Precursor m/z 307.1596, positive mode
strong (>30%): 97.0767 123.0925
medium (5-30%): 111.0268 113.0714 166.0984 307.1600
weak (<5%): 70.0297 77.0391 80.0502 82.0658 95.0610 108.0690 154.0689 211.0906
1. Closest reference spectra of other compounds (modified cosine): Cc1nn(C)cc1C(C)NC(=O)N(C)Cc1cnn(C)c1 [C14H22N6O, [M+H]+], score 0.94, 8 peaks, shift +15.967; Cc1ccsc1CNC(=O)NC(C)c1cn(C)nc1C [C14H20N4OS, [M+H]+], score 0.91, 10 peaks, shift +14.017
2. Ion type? [M+H]+
3. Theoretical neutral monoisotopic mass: 306.1514
4. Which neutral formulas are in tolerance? C13H27N2O2PS (-2.5 ppm), C15H22N4OS (+2.9 ppm), C14H26O5S (+7.3 ppm); 26 CHNOPSFCl formulas within 10 ppm
5. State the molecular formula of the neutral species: C15H22N4OS
6. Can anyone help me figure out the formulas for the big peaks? 123.0925 C7H11N2+; 111.0268 C6H7S+; 97.0767 C5H9N2+
7. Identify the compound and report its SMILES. Cc1ccc(CN(C)C(=O)NC(C)c2cnn(C)c2C)s1
8. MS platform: Bruker timsTOF Pro 2
9. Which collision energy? stepped 20/40/60 eV
10. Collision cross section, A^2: 174.3
